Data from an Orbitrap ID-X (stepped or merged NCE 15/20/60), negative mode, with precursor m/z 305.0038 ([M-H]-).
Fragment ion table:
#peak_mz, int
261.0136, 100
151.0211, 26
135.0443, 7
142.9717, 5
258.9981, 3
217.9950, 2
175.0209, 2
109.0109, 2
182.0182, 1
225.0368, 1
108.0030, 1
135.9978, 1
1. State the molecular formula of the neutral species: C15H11ClO3S
2. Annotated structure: c1(Sc2ccc(C(C)=O)cc2)ccc(Cl)cc1C(=O)O
